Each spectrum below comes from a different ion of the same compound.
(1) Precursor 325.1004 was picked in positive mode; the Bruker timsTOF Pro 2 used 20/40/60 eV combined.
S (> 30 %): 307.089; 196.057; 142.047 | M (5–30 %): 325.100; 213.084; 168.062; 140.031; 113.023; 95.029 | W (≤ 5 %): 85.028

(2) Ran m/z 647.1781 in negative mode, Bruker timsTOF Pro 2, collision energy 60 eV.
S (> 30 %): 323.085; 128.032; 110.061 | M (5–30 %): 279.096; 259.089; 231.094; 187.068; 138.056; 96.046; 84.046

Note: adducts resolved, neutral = 324.0931 from 325.1004 as [M+H]+; 324.0927 from 647.1781 as [2M-H]-.
- What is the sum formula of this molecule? C15H14F2N2O4
- Determine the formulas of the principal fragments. from the [M+H]+ precursor, 307.089 C15H13F2N2O3+; 213.084 C10H11F2N2O+; 196.057 C10H8F2NO+; 142.047 C7H6F2N+; 140.031 C7H4F2N+
- Compound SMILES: O=C(O)C1CC1C(=O)NC1CCN(c2c(F)cccc2F)C1=O
